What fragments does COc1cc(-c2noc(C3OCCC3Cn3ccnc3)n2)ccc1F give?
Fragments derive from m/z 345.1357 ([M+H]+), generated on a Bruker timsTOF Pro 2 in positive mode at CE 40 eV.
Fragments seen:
77.039	3 "C6H5+"
95.029	4 "C6H4F+"
125.040	13 "C7H6FO+"
151.043	3
165.048	3 "C8H6FN2O+"
167.063	8 "C8H8FN2O+"
179.062	100 "C9H8FN2O+"
193.041	20 "C9H6FN2O2+"
